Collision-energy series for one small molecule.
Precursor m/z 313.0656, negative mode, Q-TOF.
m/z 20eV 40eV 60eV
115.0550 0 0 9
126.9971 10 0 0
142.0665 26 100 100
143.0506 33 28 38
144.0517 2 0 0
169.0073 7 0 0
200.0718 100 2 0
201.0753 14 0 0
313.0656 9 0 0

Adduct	[M-H]-
Formula	C16H14N2O3S
Smiles	O=C(COc1ccc2ccccc2c1)NCc1csc(=O)[nH]1
